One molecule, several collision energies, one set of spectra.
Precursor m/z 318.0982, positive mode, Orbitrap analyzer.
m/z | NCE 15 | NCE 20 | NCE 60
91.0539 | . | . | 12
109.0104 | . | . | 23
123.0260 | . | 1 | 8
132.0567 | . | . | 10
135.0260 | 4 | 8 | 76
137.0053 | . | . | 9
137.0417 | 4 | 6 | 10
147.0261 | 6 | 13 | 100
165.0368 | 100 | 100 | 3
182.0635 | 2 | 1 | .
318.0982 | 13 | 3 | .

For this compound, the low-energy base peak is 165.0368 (C9H9OS+) and the high-energy base peak is 147.0261 (C9H7S+).
1. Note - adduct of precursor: [M+H]+
2. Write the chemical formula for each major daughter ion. 165.0368 C9H9OS+, 147.0261 C9H7S+, 137.0417 C8H9S+, 135.0260 C8H7S+, 109.0104 C6H5S+
3. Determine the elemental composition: C17H19NOS2
4. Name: 2-(ethylsulfanyl)-N-{[1-(thiophen-3-yl)cyclopropyl]methyl}benzamide
5. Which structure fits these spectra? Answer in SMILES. CCSc1ccccc1C(=O)NCC1(c2ccsc2)CC1
